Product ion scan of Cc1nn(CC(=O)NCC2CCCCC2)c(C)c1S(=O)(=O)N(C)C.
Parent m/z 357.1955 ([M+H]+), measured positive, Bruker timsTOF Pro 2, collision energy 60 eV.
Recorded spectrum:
{77.0386, 677}
{86.0060, 556}
{95.0860, 148} (C7H11+)
{109.0766, 611} (C6H9N2+)
{123.0560, 1000}
{125.0712, 202}
{127.0330, 277} (C5H7N2S+)
{140.0279, 145} (C5H6N3S+)
{141.0125, 158} (C5H5N2OS+)
{155.0281, 483} (C6H7N2OS+)
{171.0227, 687}
{173.0389, 281}
Ion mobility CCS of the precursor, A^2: 194.3
